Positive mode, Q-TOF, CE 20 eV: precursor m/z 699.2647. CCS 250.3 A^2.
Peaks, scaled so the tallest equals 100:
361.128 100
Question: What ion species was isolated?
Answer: [2M+Na]+
Question: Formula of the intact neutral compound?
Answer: C18H18N4O3
